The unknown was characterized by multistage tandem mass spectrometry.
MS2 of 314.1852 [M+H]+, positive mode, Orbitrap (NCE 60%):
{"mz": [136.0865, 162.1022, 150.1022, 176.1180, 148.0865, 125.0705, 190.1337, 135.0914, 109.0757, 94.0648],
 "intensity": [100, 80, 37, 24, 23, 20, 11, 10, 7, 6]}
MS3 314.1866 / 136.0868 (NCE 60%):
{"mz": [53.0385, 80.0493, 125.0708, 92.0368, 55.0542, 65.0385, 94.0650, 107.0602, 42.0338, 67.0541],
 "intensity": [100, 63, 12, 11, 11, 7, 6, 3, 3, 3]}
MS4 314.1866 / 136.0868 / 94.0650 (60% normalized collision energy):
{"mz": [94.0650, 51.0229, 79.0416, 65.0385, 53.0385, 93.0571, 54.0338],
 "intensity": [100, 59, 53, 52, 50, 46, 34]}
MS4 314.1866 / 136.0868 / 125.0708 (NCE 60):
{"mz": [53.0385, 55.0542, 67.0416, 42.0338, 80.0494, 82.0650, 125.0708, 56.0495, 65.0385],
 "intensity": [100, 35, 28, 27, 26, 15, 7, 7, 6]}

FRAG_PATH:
C18H24N3O2+, minus C11H14O2 gives C7H10N3+, minus CH2N2 gives C6H8N+
1. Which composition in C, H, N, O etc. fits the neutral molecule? C18H23N3O2
2. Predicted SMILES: COc1ccc(OC2CCN(c3ncc(C)c(C)n3)CC2)cc1
